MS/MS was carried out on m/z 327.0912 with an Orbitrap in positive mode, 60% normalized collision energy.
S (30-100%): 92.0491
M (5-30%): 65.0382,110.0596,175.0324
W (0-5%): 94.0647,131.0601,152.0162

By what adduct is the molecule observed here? [M+H]+
Molecular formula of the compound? C16H14N4O2S
What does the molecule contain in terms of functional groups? carbamate; pyridine; thiophene
Translate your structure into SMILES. c1ccsc1-c1nccnc1CNC(=O)OCc1cccnc1
